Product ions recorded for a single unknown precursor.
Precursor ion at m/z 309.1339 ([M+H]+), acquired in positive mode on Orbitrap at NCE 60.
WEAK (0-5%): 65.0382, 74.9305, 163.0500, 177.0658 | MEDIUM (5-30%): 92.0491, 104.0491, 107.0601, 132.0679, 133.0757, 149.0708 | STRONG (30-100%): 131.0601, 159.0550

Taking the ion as [M+H]+, the neutral mass is 309.1339 - 1.0073 = 308.1266 Da.
Taking C17H16N4O2 from the 19 candidates at 5 ppm (-2.3 ppm error, RDBE 12).
MS2 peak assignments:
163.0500 C8H7N2O2+, loss of C9H10N2
159.0550 C9H7N2O+, loss of C8H10N2O
149.0708 C8H9N2O+, loss of C9H8N2O
133.0757 C8H9N2+, loss of C9H8N2O2
132.0679 C8H8N2+, loss of C9H9N2O2
131.0601 C8H7N2+, loss of C9H10N2O2
107.0601 C6H7N2+, loss of C11H10N2O2
104.0491 C7H6N+, loss of C10H11N3O2
92.0491 C6H6N+, loss of C11H11N3O2
Fragment-to-structure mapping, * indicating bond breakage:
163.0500 *C(=O)Nc1ccc(NC(*)=O)cc1
159.0550 *C(=O)c1cccc2ncn(C)c12
149.0708 *Nc1ccc(NC(C)=O)cc1
133.0757 *c1cccc2ncn(C)c12
What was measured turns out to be c1(NC(=O)c2cccc3ncn(C)c23)ccc(NC(C)=O)cc1, i.e. C17H16N4O2.
